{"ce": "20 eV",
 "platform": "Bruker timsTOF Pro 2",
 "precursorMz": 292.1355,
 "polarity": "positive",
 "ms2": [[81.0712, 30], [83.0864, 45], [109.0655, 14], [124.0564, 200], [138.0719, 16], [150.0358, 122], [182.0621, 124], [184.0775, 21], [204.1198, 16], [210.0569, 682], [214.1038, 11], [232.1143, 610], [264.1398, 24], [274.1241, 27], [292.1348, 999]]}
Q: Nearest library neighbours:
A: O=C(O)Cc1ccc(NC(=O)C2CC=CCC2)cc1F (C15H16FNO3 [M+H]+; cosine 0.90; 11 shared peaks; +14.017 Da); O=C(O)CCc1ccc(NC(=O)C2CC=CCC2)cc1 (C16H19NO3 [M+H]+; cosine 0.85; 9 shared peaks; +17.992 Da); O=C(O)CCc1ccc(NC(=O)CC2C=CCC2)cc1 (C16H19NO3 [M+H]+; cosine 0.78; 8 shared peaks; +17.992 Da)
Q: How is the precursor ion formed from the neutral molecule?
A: [M+H]+
Q: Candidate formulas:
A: C9H18FN7OS (+1.6 ppm), C16H18FNO3 (+4.0 ppm), C9H21N7S2 (-6.1 ppm); 21 CHNOPSFCl formulas within 10 ppm
Q: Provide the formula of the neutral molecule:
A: C16H18FNO3
Q: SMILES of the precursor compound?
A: COC(=O)Cc1ccc(NC(=O)C2CC=CCC2)cc1F
Q: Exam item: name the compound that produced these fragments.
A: methyl 2-[4-(cyclohex-3-ene-1-amido)-2-fluorophenyl]acetate
